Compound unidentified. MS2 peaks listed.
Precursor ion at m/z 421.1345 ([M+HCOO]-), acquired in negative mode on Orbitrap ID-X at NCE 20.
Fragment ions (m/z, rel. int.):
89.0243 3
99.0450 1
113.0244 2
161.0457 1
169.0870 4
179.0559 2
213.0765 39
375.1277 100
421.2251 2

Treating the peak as [M+HCOO]- leaves a neutral of 421.1345 - 44.9982 = 376.1363 Da.
Q: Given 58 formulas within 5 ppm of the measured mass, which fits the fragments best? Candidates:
C14H26F2O7S -1.2 ppm, 100%
C16H24O10 -1.7 ppm, 100%
C13H16N10O4 +1.9 ppm, 100%
Tied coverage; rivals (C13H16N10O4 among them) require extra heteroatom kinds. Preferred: C16H24O10, -1.7 ppm, RDBE 5.
Peak-by-peak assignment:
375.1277 C16H23O10-, loss of formic acid from the adduct (CH2O2)
213.0765 C10H13O5-, loss of C7H12O7
169.0870 C9H13O3-, loss of C8H12O9
Q: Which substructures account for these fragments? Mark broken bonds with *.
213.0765 *OC1OC=C(C(=O)O)C2CC(O)C(C)C12
Top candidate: Loganic acid, C16H24O10, SMILES CC1C(O)CC2C(C(=O)O)=COC(OC3OC(CO)C(O)C(O)C3O)C21
Compound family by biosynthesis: Terpenoids; Monoterpenoids; Iridoids monoterpenoids
Reported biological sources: Strychnos lucida, Strychnos nux-vomica, Strychnos axillaris, Cistanche tubulosa and 61 more
